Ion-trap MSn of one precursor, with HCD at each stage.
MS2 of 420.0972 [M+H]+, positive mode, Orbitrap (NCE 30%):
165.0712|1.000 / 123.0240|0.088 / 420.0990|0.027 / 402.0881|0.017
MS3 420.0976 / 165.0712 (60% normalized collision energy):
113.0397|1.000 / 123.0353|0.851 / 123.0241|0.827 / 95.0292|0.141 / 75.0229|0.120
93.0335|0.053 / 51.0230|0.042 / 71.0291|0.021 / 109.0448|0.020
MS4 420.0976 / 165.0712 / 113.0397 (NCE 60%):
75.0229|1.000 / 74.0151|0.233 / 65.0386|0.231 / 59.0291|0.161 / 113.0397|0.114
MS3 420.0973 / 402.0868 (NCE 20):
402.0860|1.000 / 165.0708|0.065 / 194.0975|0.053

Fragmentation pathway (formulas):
C21H24BrFNO2+, minus C11H14BrNO gives C10H10FO+, minus C4H4 gives C6H6FO+
C21H24BrFNO2+, minus H2O gives C21H22BrFNO+
formula: C21H23BrFNO2
smiles: O=C(CCCN1CCC(O)(c2ccc(Br)cc2)CC1)c1ccc(F)cc1
name: bromperidol
